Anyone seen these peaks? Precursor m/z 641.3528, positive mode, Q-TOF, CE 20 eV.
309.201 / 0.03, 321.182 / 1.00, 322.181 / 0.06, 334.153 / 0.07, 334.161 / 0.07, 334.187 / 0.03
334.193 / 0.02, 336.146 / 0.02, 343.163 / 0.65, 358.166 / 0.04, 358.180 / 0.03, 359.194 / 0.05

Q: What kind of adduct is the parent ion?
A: [2M+H]+
Q: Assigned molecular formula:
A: C17H24N2O4
Q: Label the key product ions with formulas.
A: 321.182 C17H25N2O4+
